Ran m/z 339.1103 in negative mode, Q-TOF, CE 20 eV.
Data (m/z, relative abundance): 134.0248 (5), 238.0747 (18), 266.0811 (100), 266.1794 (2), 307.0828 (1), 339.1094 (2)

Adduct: [M-H]-
Formula: C17H16N4O4
Groups: ester; amide; methoxy; benzene ring
Smiles: O(C)C(=O)COc1ccc(NC(=O)c2ccc3c(c2)nnn3C)cc1
